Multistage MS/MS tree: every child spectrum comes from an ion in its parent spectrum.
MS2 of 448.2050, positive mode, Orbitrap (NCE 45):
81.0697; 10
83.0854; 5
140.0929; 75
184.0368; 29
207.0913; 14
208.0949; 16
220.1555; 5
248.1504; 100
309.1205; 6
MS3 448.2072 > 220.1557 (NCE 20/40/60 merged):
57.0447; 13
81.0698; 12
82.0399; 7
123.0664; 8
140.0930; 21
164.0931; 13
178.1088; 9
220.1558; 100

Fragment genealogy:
C21H25F3N7O+ -(C10H7F3N2O)-> C11H18N5+
1. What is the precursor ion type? [M+H]+
2. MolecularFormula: C21H24F3N7O
3. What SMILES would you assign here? CNc1nc(C)nc(NC2CCCC(C(=O)NCc3ccc(C#N)cc3C(F)(F)F)C2)n1
